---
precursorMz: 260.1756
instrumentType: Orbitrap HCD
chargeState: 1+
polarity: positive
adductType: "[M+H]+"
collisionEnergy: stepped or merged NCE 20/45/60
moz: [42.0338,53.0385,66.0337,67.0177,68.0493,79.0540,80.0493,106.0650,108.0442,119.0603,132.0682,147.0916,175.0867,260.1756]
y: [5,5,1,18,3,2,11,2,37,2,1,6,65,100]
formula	C15H21N3O
smiles	C(NC(=O)c1c(C)nc(C2CC2)nc1C)C1CCC1
